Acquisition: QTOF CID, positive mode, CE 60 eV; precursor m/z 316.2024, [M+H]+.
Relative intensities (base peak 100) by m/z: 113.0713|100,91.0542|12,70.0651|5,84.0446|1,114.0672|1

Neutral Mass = 315.1947
Precursor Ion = C18H26N3O2+
Diagnostic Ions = 91.0542 = benzyl/tropylium
Formula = C18H25N3O2
Rdbe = 8
Groups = amide; urea; benzene ring
Smiles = O=C(CN1CCCNC1=O)NC1CCCC1Cc1ccccc1
Name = N-(2-benzylcyclopentyl)-2-(2-oxo-1,3-diazinan-1-yl)acetamide
